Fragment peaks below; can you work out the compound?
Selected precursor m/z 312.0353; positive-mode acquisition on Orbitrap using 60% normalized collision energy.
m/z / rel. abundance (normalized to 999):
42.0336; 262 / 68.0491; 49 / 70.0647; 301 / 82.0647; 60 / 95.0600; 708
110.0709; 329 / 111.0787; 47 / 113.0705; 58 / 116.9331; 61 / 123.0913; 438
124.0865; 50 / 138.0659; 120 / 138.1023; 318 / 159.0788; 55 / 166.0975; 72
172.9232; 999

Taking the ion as [M+H]+, the neutral mass is 312.0353 - 1.0073 = 311.0280 Da.
The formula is C12H14BrN3O2 (+3.5 ppm, RDBE 7).
Key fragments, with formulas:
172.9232 C5H2BrO2+, loss of C7H13N3
166.0975 C8H12N3O+, loss of C4H3BrO
159.0788 C9H9N3+, loss of C3H6BrO2
138.1023 C7H12N3+, loss of C5H3BrO2
138.0659 C6H8N3O+, loss of C6H7BrO
123.0913 C7H11N2+, loss of C5H4BrNO2
116.9331 C3H2Br+, loss of C9H13N3O2
110.0709 C5H8N3+, loss of C7H7BrO2
95.0600 C5H7N2+, loss of C7H8BrNO2
We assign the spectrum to 5-bromo-N-(1-ethyl-3,5-dimethyl-1H-pyrazol-4-yl)-2-furamide, formula C12H14BrN3O2, SMILES CCn1nc(C)c(NC(=O)c2ccc(Br)o2)c1C.
